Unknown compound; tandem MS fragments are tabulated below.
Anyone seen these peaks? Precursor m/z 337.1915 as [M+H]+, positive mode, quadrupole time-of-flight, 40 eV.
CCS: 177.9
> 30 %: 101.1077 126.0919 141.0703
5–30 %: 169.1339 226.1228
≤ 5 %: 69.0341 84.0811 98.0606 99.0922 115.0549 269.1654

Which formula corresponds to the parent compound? C21H24N2O2
Q: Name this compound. 1-(4-cyclopropanecarbonyl-1,4-diazepan-1-yl)-2-(naphthalen-1-yl)ethan-1-one
SMILES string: c1ccc2c(CC(=O)N3CCCN(C(=O)C4CC4)CC3)cccc2c1
